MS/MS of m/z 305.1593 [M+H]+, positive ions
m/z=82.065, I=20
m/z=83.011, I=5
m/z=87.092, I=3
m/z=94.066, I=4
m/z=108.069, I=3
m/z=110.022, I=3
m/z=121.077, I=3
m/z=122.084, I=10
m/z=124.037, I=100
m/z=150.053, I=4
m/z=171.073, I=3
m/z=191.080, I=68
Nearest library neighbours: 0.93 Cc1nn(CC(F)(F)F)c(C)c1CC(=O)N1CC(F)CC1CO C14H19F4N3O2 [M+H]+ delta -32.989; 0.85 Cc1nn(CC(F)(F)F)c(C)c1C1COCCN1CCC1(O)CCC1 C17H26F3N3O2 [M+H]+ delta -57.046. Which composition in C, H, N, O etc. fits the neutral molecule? C13H19F3N4O. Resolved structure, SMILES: Cc1nn(CC(F)(F)F)c(C)c1CC(=O)N1CCNCC1. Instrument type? Bruker timsTOF Pro 2. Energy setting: 60 eV. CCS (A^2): 169.4.
